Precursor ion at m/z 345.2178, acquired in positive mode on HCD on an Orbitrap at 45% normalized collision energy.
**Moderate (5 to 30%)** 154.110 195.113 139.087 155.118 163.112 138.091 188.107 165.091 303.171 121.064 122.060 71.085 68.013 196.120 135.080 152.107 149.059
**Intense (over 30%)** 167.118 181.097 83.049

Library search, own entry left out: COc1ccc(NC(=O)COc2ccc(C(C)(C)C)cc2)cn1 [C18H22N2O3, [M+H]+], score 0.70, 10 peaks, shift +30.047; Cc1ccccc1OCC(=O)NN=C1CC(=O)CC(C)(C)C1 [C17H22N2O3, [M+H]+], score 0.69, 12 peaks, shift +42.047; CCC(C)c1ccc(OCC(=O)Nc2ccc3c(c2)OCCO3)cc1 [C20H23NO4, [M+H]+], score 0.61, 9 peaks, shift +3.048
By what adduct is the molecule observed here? [M+H]+
Possible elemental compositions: C12H30ClFN6O2 (+0.7 ppm), C15H31F3N2OS (-1.1 ppm), C20H28N2O3 (+1.5 ppm), C18H30F2N2S (+2.2 ppm), C15H29ClN6O (+4.0 ppm); 15 CHNOPSFCl formulas within 5 ppm
What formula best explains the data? C20H28N2O3
Formula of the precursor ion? C20H29N2O3+
Connectivity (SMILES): Cc1ccc(C(C)C)c(OCC(=O)NN=C2CC(=O)CC(C)(C)C2)c1
